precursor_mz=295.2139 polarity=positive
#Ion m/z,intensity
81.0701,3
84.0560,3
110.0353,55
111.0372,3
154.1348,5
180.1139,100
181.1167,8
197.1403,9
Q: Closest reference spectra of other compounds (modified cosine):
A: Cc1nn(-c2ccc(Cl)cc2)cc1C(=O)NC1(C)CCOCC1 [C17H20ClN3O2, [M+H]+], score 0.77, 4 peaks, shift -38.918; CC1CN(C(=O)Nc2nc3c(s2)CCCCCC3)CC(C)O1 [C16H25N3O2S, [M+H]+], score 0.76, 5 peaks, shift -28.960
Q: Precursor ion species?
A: [M+H]+
Q: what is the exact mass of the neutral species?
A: 294.2056
Q: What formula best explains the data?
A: C15H26N4O2
Q: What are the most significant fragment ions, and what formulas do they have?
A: 197.1403 C9H17N4O+, 180.1139 C9H14N3O+, 110.0353 C4H4N3O+
Q: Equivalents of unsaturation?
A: 5
Q: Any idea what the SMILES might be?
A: CC(C)CCn1ccc(NC(=O)NC2(C)CCOCC2)n1
Q: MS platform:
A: Bruker timsTOF Pro 2
Q: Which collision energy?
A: 40 eV
Q: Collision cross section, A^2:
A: 178.7
